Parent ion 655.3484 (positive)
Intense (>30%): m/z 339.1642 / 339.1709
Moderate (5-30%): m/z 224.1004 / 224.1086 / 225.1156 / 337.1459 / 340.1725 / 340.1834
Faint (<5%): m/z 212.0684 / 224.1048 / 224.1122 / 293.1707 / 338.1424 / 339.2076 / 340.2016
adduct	[2M+Na]+
formula	C18H24N2O3
precursor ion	C36H48N4NaO6+
fragments	224.1086 C15H14NO+, 224.1048 C13H15NNaO+, 212.0684 C11H11NNaO2+
name	2-{1-[2-(4-methylpiperidin-1-yl)-2-oxoethyl]-2,3-dihydro-1H-indol-3-yl}acetic acid
smiles	CC1CCN(C(=O)CN2CC(CC(=O)O)c3ccccc32)CC1
instrument	Bruker timsTOF Pro 2
collision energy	60 eV
ccs	248.8
